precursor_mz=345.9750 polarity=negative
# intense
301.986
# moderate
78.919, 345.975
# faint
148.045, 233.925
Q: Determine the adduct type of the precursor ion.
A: [M-H]-
Q: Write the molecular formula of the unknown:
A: C12H14BrNO4S
Q: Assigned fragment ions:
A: 301.986 C11H13BrNO2S-; 78.919 Br-
Q: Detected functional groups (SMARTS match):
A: carboxylic acid; sulfonamide; benzene ring; aryl bromide
Q: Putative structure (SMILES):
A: O=C(O)c1ccc(S(=O)(=O)NC2CCCC2)c(Br)c1
Q: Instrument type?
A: Bruker timsTOF Pro 2
Q: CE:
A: stepped 20/40/60 eV
Q: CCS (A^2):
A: 170.6
